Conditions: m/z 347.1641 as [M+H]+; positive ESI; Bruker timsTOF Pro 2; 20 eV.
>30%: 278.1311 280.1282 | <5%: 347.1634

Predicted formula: C18H23ClN4O. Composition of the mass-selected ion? C18H24ClN4O+. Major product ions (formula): 278.1311 C16H21ClNO+. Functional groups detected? amide, benzene ring, aryl chloride. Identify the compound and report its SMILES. O=C(CCCn1cncn1)N1CCCCCC1c1ccc(Cl)cc1.
